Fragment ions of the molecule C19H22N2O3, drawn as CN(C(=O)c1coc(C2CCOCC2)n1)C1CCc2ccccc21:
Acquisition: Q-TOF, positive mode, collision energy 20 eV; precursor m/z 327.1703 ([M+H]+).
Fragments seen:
dominant: 117.071 211.109
intermediate: 180.065
minor: 115.055 193.098
Ion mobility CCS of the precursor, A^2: 182.5
